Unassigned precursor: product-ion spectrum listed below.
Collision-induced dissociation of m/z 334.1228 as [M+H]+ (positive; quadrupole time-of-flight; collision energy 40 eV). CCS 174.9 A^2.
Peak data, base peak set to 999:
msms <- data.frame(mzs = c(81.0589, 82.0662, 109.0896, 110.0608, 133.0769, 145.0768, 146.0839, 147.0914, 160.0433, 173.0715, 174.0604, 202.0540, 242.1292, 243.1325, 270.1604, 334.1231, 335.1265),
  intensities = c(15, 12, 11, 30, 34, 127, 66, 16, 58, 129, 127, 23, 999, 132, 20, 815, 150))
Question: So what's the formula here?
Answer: C16H19N3O3S
Question: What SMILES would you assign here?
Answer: Cc1nc2ccccc2n1CC(=O)N1CC2CCS(=O)(=O)C2C1
